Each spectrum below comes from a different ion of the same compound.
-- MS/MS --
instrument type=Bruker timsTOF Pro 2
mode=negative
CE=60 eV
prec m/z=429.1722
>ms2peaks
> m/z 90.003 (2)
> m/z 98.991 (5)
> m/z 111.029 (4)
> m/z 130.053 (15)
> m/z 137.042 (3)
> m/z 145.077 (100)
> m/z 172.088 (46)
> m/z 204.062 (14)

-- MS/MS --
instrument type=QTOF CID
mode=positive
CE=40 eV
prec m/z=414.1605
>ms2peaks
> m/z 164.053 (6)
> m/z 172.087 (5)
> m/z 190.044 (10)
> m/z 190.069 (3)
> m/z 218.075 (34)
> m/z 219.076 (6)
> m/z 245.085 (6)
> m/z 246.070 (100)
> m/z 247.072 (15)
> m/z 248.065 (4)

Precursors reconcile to 430.1795 from 429.1722 as [M-H]-, 430.1798 from 414.1605 as [M+H-NH3]+.
1. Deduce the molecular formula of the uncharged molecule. C20H26N6O3S
2. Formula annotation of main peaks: from the [M-H]- precursor, 204.062 C10H10N3S-; 172.088 C10H10N3-; 98.991 C4H3OS-
3. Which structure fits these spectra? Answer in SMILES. CCc1ccccc1-n1cnnc1SCC(=O)NC1CCC(C(=O)NC(N)=O)CC1
